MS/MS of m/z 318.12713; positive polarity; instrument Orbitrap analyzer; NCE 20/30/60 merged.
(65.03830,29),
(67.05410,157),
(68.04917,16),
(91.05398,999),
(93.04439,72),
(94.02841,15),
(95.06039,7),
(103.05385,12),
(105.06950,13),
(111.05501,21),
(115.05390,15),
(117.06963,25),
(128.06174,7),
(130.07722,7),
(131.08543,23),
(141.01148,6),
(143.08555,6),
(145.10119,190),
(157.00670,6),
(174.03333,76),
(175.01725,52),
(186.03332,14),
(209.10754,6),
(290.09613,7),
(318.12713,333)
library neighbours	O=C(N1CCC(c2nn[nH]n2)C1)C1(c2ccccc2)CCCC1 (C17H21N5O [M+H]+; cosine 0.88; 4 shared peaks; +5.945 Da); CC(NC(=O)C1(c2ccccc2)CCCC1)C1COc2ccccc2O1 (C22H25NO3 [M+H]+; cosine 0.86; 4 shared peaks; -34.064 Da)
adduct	[M+H]+
formula	C16H19N3O2S
precursor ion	C16H20N3O2S+
smiles	c1ccc(S(N)(=O)=O)c(NCC2(c3ccccc3)CCC2)n1
name	2-{[(1-phenylcyclobutyl)methyl]amino}pyridine-3-sulfonamide
